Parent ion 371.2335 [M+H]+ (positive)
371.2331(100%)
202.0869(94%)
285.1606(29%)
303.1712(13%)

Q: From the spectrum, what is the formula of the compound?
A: C22H30N2O3
Q: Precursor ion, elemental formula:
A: C22H31N2O3+
Q: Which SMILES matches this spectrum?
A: O=C1CCCN1Cc1ccc(C(=O)N2CCC(OC3CCCC3)CC2)cc1
Q: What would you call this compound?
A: 1-({4-[4-(cyclopentyloxy)piperidine-1-carbonyl]phenyl}methyl)pyrrolidin-2-one
Q: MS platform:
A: Bruker timsTOF Pro 2
Q: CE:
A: 20 eV
Q: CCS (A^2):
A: 203.7
